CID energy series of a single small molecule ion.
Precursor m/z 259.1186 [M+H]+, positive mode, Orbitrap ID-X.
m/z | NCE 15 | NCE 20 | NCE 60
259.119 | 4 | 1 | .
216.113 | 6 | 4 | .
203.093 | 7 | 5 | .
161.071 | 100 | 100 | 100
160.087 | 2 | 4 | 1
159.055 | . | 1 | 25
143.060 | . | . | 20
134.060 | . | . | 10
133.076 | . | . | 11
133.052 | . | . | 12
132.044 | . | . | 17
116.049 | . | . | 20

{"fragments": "161.071 C9H9N2O+; 159.055 C9H7N2O+; 143.060 C9H7N2+; 133.076 C8H9N2+; 133.052 C8H7NO+; 132.044 C8H6NO+; 116.049 C8H6N+", "formula": "C13H14N4O2", "smiles": "CCc1nc(CNc2cccc3c2C(=O)NC3)no1"}
